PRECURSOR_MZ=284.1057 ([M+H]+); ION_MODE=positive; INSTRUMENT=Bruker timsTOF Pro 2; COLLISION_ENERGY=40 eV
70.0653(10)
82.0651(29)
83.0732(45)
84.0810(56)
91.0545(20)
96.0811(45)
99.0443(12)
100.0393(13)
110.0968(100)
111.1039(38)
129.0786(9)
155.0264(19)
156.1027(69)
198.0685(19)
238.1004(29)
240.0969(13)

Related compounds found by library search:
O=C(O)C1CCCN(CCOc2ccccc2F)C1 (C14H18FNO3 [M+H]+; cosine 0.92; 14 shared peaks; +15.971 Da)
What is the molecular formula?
C14H18ClNO3
Assign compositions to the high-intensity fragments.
238.1004 C13H17ClNO+, 156.1027 C8H14NO2+, 110.0968 C7H12N+, 96.0811 C6H10N+, 91.0545 C7H7+, 84.0810 C5H10N+, 83.0732 C5H9N+, 82.0651 C5H8N+
Can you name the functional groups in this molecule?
carboxylic acid, tertiary amine, benzene ring, piperidine, aryl chloride
Compound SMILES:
O=C(O)C1CCCN(CCOc2ccccc2Cl)C1
